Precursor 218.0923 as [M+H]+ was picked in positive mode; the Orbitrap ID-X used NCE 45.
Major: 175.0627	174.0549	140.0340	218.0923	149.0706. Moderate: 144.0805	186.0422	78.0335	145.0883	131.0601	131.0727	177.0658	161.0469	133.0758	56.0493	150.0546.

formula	C11H11N3O2
smiles	Cc1cc(C)n(-c2ccc(C(=O)O)cn2)n1
